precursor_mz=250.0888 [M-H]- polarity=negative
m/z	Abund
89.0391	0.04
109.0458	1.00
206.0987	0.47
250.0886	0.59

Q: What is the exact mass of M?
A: 251.0958
Q: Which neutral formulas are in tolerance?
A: C13H14FNO3 (+1.2 ppm), C8H17N3O4S (+8.4 ppm), C11H14ClN5 (+9.2 ppm); 16 CHNOPSFCl formulas within 10 ppm
Q: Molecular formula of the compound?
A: C13H14FNO3
Q: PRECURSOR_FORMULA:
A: C13H13FNO3-
Q: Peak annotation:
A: 206.0987 C12H13FNO-, 109.0458 C7H6F-, 89.0391 C7H5-
Q: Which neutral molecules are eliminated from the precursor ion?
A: CO2 (carbon dioxide) to 206.0987
Q: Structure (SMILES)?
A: Cc1ccc(C(=O)N2CCC(C(=O)O)C2)c(F)c1
Q: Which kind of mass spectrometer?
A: Bruker timsTOF Pro 2
Q: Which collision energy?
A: 20 eV
Q: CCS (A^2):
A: 173.2
